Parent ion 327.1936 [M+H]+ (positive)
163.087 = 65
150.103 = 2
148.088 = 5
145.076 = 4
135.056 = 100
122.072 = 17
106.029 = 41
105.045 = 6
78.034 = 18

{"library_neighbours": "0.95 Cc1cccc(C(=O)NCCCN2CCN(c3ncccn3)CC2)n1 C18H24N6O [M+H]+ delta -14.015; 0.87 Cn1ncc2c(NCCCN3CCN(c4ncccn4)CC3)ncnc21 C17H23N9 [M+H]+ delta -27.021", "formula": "C17H22N6O", "precursor_ion": "C17H23N6O+", "fragments": "163.087 C9H11N2O+; 148.088 C8H10N3+; 145.076 C9H9N2+; 135.056 C7H7N2O+; 122.072 C6H8N3+; 106.029 C6H4NO+; 105.045 C6H5N2+; 78.034 C5H4N+", "smiles": "O=C(NCCCN1CCN(c2ncccn2)CC1)c1ccccn1", "instrument": "Bruker timsTOF Pro 2", "collision_energy": "40 eV", "ccs": "179.1"}
